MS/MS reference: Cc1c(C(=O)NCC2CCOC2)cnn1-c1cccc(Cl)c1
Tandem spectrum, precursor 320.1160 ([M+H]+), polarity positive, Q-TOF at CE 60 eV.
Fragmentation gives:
tall, 30-100%: 111.000 [C6H4Cl+]	129.056	150.011	152.026	155.061 [C10H7N2+]	156.068 [C10H8N2+]	164.026	184.064	219.033 [C11H8ClN2O+]. medium, 5-30%: 75.023 [C6H3+]	101.039	123.000	130.063	167.035	191.037 [C10H8ClN2+].
